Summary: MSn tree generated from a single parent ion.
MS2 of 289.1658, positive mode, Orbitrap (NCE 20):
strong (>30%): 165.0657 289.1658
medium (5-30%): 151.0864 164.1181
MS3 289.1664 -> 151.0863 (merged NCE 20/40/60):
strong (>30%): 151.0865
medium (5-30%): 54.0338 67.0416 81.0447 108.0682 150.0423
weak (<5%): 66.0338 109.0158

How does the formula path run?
C15H21N4O2+ -(C7H10N2O)-> C8H11N2O+
1. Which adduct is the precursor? [M+H]+
2. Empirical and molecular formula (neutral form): C15H20N4O2
3. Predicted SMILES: COc1cccnc1N(C)C(=O)c1cc(C(C)C)nn1C
